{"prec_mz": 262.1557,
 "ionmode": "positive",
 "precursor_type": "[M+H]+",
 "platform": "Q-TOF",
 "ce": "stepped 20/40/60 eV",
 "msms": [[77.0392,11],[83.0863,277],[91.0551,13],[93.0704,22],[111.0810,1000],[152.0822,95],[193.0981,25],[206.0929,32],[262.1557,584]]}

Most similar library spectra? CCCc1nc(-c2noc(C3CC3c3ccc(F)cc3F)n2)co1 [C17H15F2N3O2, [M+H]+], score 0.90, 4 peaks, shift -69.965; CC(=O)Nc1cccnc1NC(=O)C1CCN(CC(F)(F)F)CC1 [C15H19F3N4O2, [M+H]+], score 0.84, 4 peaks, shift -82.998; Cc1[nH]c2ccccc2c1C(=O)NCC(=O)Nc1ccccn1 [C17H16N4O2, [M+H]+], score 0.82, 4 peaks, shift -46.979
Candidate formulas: C11H20FN3O3 (-1.7 ppm), C14H19N3O2 (+2.7 ppm), C7H16FN9O (+8.6 ppm); 8 CHNOPSFCl formulas within 10 ppm
Identify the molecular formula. C14H19N3O2
Peak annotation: 206.0929 C10H12N3O2+, 152.0822 C7H10N3O+, 83.0863 C6H11+
Assigned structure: CCCc1nc(-c2noc(C3CC3CCC)n2)co1
